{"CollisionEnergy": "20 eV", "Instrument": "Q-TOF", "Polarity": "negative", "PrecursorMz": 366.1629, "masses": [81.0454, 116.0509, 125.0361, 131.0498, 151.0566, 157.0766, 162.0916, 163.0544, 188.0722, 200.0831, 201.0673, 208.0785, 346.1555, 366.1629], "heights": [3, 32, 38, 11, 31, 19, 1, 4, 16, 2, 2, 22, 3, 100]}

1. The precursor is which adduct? [M-H]-
2. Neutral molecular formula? C21H22FN3O2
3. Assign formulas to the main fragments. 346.1555 C21H20N3O2-, 208.0785 C11H11FNO2-, 188.0722 C11H10NO2-, 157.0766 C10H9N2-, 151.0566 C9H8FO-, 131.0498 C9H7O-
4. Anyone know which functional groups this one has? amide, alcohol, benzene ring, pyrazole, aryl fluoride
5. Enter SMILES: Cc1cc(C(=O)NCC(CO)Cc2ccccc2F)nn1-c1ccccc1
